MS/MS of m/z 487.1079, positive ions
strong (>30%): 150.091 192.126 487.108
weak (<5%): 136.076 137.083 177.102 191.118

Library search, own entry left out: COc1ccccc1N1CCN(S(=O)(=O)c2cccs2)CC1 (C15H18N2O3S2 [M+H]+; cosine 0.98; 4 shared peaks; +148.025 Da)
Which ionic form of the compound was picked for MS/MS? [M+H]+
Assigned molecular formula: C20H21F3N4O3S2
Elemental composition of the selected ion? C20H22F3N4O3S2+
Major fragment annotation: 192.126 C11H16N2O+, 177.102 C10H13N2O+, 150.091 C9H12NO+
Unsaturation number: 11
Inferred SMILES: COc1cccc(N2CCN(S(=O)(=O)c3cc(-c4cc(C(F)(F)F)[nH]n4)sc3C)CC2)c1
Molecule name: 1-(3-METHOXYPHENYL)-4-({2-METHYL-5-[5-(TRIFLUOROMETHYL)-1H-PYRAZOL-3-YL]THIOPHEN-3-YL}SULFONYL)PIPERAZINE
MS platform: Orbitrap ID-X
Which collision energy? stepped or merged NCE 20/30/60
